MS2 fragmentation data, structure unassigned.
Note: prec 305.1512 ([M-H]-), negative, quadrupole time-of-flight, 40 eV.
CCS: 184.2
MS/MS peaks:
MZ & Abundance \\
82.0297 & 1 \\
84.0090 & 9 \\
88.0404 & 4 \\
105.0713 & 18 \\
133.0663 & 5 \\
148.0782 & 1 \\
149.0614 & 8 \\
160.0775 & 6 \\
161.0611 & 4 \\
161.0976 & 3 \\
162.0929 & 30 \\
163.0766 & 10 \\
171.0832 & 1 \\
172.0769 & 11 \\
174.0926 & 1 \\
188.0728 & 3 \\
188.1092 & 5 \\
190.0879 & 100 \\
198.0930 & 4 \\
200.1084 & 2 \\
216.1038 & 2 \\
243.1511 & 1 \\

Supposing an [M-H]- ion, M works out to 305.1512 + 1.0073 = 306.1585 Da.
Mass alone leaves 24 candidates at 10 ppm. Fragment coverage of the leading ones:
C16H22N2O4 +1.7 ppm, 99%
C10H23N6O3P +5.1 ppm, 94%
C9H19FN8O3 +6.7 ppm, 100%
Result: C16H22N2O4 (+1.7 ppm, RDBE 7). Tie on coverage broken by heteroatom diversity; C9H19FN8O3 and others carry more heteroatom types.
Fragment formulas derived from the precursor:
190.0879 C11H12NO2-, loss of C5H9NO2
172.0769 C11H10NO-, loss of C5H11NO3
162.0929 C10H12NO-, loss of C6H9NO3
105.0713 C8H9-, loss of C8H12N2O4
84.0090 C3H2NO2-, loss of C13H19NO2
Structural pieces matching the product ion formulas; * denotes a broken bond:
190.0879 *C(O)CN(*)C(=O)c1ccc(C)c(C)c1
172.0769 *CN(C*)C(=O)c1ccc(C)c(C)c1
105.0713 *c1ccc(C)c(C)c1
Which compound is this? 2-{[(4R)-1-(3,4-dimethylbenzoyl)-4-hydroxypyrrolidin-3-yl](methyl)amino}acetic acid, C16H22N2O4, SMILES Cc1ccc(C(=O)N2CC(O)C(N(C)CC(=O)O)C2)cc1C.
Because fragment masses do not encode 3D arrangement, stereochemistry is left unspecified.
